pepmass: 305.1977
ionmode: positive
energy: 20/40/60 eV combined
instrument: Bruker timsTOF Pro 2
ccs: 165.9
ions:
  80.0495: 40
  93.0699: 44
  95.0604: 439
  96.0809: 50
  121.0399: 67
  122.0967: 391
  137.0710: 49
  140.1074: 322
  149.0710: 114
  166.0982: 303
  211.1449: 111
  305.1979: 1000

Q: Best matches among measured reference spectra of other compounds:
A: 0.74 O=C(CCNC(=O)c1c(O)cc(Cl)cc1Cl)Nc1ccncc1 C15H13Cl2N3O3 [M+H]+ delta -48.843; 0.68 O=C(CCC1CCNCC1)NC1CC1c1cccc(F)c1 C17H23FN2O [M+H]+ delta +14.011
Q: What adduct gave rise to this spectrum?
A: [M+H]+
Q: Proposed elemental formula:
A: C16H24N4O2
Q: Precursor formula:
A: C16H25N4O2+
Q: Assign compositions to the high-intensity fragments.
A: 211.1449 C11H19N2O2+, 166.0982 C8H12N3O+, 149.0710 C8H9N2O+, 140.1074 C8H14NO+, 122.0967 C8H12N+, 121.0399 C6H5N2O+, 96.0809 C6H10N+, 95.0604 C5H7N2+
Q: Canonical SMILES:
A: c1(NC(=O)CCNC(=O)CCC2CCNCC2)cccnc1
Q: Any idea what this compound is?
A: 3-(piperidin-4-yl)-N-{2-[(pyridin-3-yl)carbamoyl]ethyl}propanamide
